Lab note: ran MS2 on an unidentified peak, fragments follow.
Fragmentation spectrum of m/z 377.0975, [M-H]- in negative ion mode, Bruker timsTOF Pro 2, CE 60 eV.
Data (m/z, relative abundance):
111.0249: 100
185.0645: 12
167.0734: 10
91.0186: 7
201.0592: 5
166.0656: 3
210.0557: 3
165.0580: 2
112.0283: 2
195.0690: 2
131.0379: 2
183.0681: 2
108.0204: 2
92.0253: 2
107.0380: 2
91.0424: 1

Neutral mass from [M-H]-: 377.0975 + 1.0073 = 378.1048 Da.
The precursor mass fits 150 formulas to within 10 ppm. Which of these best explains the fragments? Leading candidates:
C18H19FN2O4S -0.5 ppm, 100%
C14H18N8OS2 +0.7 ppm, 100%
C16H13F3N6O2 -1.1 ppm, 100%
C19H12F2N6O +1.9 ppm, 100%
C11H19FN8O2S2 -2.3 ppm, 100%
The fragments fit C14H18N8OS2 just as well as C18H19FN2O4S, but the true formula is C18H19FN2O4S (-0.5 ppm, RDBE 10).
Main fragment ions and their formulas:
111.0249 C6H4FO-, loss of C12H14N2O3S
91.0186 C6H3O-, loss of C12H15FN2O3S
Here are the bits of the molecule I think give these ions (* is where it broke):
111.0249 *Oc1ccccc1F
91.0186 *Oc1ccccc1*
With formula C18H19FN2O4S, the structure that explains the spectrum is O=C(COc1ccccc1F)Nc1ccc(S(=O)(=O)N2CCCC2)cc1.
